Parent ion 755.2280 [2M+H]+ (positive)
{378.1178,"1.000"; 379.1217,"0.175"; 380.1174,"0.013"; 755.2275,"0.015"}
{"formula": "C19H20FNO4S", "instrument": "Bruker timsTOF Pro 2", "collision_energy": "20 eV", "ccs": "254.6"}
